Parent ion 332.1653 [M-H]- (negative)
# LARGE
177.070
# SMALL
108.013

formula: C14H27N3O4S
precursor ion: C14H26N3O4S-
fragments: 177.070 C6H13N2O2S-; 108.013 C2H6NO2S-
smiles: CCNS(=O)(=O)C1CCN(C(=O)NCCC2CCCCO2)C1
instrument: Bruker timsTOF Pro 2
collision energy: 20 eV
ccs: 173.9
